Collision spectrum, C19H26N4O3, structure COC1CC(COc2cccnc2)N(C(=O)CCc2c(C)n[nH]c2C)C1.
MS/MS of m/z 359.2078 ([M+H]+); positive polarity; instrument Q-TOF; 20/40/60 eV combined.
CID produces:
strong (>30%): 109.0765 [C6H9N2+] 156.1025 [C8H14NO2+] 264.1715 [C14H22N3O2+]
medium (5-30%): 82.0661 [C5H8N+] 359.2082 [C19H27N4O3+]
weak (<5%): 114.0922 [C6H12NO+]
CCS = 178.6
